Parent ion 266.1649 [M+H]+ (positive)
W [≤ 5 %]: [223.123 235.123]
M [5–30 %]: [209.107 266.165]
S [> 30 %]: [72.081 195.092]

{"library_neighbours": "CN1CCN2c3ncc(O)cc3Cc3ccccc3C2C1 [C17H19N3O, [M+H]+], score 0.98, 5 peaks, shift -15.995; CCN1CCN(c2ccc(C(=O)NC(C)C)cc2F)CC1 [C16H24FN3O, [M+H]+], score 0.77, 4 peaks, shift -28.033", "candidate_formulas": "C7H17F2N9 (+0.5 ppm), C17H19N3 (-1.0 ppm), C9H23N5O2S (+1.4 ppm)", "formula": "C17H19N3", "fragments": "235.123 C16H15N2+; 223.123 C15H15N2+; 209.107 C14H13N2+; 195.092 C13H11N2+; 72.081 C4H10N+", "class": "Organoheterocyclic compounds > Piperazinoazepines", "groups": "tertiary amine; benzene ring; pyridine; piperazine", "smiles": "CN1CCN2c3ncccc3Cc3ccccc3C2C1", "name": "mirtazapine", "instrument": "Orbitrap ID-X", "collision_energy": "30% (normalized)"}
